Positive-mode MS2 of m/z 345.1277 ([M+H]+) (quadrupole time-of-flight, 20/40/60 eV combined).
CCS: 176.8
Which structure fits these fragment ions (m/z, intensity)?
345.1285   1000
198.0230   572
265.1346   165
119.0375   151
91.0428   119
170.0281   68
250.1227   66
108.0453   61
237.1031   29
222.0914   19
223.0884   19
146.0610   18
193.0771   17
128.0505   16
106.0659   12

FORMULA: C18H20N2O3S
GROUPS: amide; aniline nitrogen; sulfonamide; benzene ring
SMILES: CC1CCN(C(=O)c2cccc(NS(C)(=O)=O)c2)c2ccccc21
